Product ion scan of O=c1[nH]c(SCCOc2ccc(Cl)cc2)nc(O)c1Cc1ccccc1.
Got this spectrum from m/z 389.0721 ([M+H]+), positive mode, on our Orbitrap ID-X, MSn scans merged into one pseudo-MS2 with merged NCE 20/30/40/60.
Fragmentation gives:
MAJOR, over 30%: 183.0224 [C7H7N2O2S+], 88.0215, 115.0324 [C4H7N2S+], 389.0722 [C19H18ClN2O3S+], 91.0541 [C7H7+]. MODERATE, 5 to 30%: 311.0253 [C13H12ClN2O3S+], 261.0693 [C13H13N2O2S+], 155.0257 [C8H8ClO+], 59.9902, 127.0309 [C7H8Cl+], 120.0569, 65.0385 [C5H5+], 56.0494, 75.0228 [C6H3+]. MINOR, up to 5%: 109.0648 [C7H9O+], 61.0106 [C2H5S+], 119.0603, 71.9902, 105.0334 [C7H5O+], 139.0057.
